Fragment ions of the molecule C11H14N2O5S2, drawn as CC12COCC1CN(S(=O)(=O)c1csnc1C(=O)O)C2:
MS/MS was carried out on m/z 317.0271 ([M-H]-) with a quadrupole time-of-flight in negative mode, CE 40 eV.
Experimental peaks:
peak 273.037 / 64 | peak 158.063 / 7 | peak 81.975 / 100 | peak 79.939 / 8
